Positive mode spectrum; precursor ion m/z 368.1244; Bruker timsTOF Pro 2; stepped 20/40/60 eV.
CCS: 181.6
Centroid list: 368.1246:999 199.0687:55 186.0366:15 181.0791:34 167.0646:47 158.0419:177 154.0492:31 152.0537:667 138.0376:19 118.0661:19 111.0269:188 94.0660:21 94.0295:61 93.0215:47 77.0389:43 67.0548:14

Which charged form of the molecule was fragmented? [M+H]+
Which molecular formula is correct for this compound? C17H19F2N3O2S
Functional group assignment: amide; pyridine; thiazole
Inferred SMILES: s1c(C)nc2c1C(N(C)C(=O)c1cccc(OCC(F)F)n1)CCC2
Name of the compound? 6-(2,2-difluoroethoxy)-N-methyl-N-(2-methyl-4,5,6,7-tetrahydro-1,3-benzothiazol-7-yl)pyridine-2-carboxamide
